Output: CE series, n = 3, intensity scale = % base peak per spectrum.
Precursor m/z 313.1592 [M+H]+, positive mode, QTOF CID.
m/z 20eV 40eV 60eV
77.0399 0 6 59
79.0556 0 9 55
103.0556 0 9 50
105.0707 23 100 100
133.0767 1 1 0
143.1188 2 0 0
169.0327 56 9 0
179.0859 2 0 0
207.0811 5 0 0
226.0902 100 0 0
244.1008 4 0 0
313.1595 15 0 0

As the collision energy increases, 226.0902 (C11H16NO2S+) gives way to 105.0707 (C8H9+) as the dominant ion.
FRAGMENTS	226.0902 C11H16NO2S+, 169.0327 C8H9O2S+, 105.0707 C8H9+, 103.0556 C8H7+, 77.0399 C6H5+
FORMULA	C15H24N2O3S
SMILES	CCN(CC(=O)NC(C)C)S(=O)(=O)c1ccc(C)cc1C
